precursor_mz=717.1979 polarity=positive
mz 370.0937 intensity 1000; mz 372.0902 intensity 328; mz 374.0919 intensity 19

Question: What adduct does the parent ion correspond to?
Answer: [2M+Na]+
Question: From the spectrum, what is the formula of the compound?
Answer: C17H18ClN3O3
Question: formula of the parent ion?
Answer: C34H36Cl2N6NaO6+
Question: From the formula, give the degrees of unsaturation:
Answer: 10
Question: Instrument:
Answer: Bruker timsTOF Pro 2
Question: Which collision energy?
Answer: 20 eV
Question: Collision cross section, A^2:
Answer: 257.3
